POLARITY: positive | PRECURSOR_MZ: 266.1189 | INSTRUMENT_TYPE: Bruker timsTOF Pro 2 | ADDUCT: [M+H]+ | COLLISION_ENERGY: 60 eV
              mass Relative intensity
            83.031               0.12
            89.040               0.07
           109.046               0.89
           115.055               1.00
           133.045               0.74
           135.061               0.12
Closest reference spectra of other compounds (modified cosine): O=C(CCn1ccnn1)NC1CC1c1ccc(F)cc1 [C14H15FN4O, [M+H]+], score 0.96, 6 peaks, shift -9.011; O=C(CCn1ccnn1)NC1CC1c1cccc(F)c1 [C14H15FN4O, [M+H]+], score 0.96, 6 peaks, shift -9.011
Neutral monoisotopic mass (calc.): 265.1114
Predicted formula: C14H16FNO3
Note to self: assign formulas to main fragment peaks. 135.061 C9H8F+; 133.045 C9H6F+; 109.046 C7H6F+
Can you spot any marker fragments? 109.046 = fluorobenzyl
Canonical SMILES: CCN(CC(=O)O)C(=O)C1(c2ccccc2F)CC1
